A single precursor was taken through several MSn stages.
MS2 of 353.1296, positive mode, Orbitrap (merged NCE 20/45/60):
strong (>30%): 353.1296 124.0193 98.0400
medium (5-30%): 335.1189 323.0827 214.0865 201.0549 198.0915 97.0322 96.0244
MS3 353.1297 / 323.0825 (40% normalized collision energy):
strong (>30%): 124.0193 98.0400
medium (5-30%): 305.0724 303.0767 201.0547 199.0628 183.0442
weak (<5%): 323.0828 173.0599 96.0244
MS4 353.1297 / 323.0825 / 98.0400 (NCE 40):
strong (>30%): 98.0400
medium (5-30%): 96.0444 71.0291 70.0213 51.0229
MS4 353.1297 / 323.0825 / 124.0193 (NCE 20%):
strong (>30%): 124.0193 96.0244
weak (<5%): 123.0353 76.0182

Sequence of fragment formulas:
C20H18FN2O3+, minus C2H6 gives C18H12FN2O3+, minus C13H7NO3 gives C5H5FN+
C20H18FN2O3+, minus C2H6 gives C18H12FN2O3+, minus C12H9NO2 gives C6H3FNO+
- How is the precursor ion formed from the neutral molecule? [M+H]+
- Assigned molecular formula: C20H17FN2O3
- Substance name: Synta66
- What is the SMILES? COc1ccc(OC)c(-c2ccc(NC(=O)c3ccncc3F)cc2)c1
